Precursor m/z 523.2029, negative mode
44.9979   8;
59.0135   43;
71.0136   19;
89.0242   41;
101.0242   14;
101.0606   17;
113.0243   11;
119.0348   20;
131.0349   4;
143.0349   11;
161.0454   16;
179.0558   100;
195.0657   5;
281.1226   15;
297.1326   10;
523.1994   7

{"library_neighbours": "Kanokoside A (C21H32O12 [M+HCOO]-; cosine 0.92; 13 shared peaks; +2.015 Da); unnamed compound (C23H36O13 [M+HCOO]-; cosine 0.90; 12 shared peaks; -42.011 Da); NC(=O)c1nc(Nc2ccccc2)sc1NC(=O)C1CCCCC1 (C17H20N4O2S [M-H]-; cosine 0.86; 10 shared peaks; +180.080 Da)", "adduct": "[M+HCOO]-", "formula": "C21H34O12", "precursor_ion": "C22H35O14-", "fragments": "179.0558 C6H11O6-; 119.0348 C4H7O4-; 89.0242 C3H5O3-; 71.0136 C3H3O2-; 59.0135 C2H3O2-", "name": "Kanokoside B", "smiles": "C1(O)C(O)C(CO)OC(OCC2=COC(OC(=O)CC(C)C)C3C2CC(O)C3(O)CO)C1O", "instrument": "Orbitrap ID-X", "collision_energy": "stepped or merged NCE 15/20/30/60"}
